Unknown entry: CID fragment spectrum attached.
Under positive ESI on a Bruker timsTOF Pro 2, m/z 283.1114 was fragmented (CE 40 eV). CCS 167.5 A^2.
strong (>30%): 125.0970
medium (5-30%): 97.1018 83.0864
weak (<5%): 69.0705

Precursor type [M+H]+; M(neutral) = 283.1114 - 1.0073 = 282.1041 Da.
Mass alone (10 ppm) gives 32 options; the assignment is C13H18N2O3S, error +1.1 ppm, RDBE 6.
With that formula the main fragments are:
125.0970 C8H13O+, loss of C5H6N2O2S
97.1018 C7H13+, loss of C6H6N2O3S
83.0864 C6H11+, loss of C7H8N2O3S
Suggested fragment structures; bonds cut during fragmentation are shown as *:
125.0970 *C(=O)C1C(C)(C)C1(C)C
97.1018 *C1C(C)(C)C1(C)C
Taken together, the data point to CC1(C)C(C(=O)NCc2nc(C(=O)O)cs2)C1(C)C (C13H18N2O3S).
